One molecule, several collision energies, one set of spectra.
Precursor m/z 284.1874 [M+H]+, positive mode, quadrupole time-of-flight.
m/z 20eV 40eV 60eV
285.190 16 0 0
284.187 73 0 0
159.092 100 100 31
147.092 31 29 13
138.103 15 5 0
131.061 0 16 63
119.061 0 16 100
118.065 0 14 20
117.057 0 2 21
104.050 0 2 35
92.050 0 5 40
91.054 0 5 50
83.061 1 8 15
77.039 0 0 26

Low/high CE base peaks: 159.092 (C10H11N2+) / 119.061 (C7H7N2+).
fragments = 159.092 C10H11N2+; 147.092 C9H11N2+; 138.103 C7H12N3+; 131.061 C8H7N2+; 119.061 C7H7N2+; 92.050 C6H6N+; 83.061 C4H7N2+; 77.039 C6H5+
formula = C16H21N5
smiles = CCn1c(CNCCn2cc(C)cn2)nc2ccccc21
